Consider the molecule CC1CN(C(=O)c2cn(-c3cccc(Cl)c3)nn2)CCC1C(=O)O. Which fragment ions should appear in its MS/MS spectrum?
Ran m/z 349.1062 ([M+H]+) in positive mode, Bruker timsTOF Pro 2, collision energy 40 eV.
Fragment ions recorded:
> 30 %: [180.0218]
5–30 %: [96.0817 [C6H10N+]; 117.0581; 138.0112; 142.0869 [C7H12NO2+]; 145.0533; 150.0109; 178.0062]
≤ 5 %: [111.0005 [C6H4Cl+]; 116.0508; 127.0190; 193.0651]
